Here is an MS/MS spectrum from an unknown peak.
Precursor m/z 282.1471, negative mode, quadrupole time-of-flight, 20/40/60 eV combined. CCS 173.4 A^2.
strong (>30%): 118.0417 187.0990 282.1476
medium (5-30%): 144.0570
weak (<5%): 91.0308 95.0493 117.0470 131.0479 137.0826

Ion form [M-H]-; neutral M computed as 282.1471 + 1.0073 = 283.1544.
With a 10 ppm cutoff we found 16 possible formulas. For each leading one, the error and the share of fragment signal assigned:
C14H17N7 -0.6 ppm, 100%
C11H26NO5P -1.7 ppm, 96%
C11H18FN7O -4.6 ppm, 100%
Tie-break: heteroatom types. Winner C14H17N7 (-0.6 ppm, RDBE 10); runner-up C11H18FN7O needs more element kinds.
Assigned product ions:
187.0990 C10H11N4-, loss of C4H5N3
144.0570 C8H6N3-, loss of C6H10N4
137.0826 C6H9N4-, loss of C8H7N3
118.0417 C6H4N3-, loss of C8H12N4
95.0493 C4H5N3-, loss of C10H11N4
91.0308 C5H3N2-, loss of C9H13N5
Output: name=6-{4-[(5-methyl-1H-1,2,4-triazol-3-yl)methyl]piperazin-1-yl}pyridine-3-carbonitrile; formula=C14H17N7; smiles=Cc1nc(CN2CCN(c3ccc(C#N)cn3)CC2)n[nH]1
